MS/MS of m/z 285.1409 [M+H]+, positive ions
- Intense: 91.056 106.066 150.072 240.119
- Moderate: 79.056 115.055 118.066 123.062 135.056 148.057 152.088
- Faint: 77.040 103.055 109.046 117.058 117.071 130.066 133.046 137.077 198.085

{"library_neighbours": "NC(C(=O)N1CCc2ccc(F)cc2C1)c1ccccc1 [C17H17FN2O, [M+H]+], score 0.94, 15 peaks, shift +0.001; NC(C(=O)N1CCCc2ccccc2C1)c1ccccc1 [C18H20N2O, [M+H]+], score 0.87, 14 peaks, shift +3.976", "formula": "C17H17FN2O", "fragments": "240.119 C16H15FN+, 152.088 C9H11FN+, 150.072 C9H9FN+, 148.057 C9H7FN+, 123.062 C8H8F+", "smiles": "NC(C(=O)N1CCc2c(F)cccc2C1)c1ccccc1", "instrument": "Bruker timsTOF Pro 2", "collision_energy": "40 eV"}
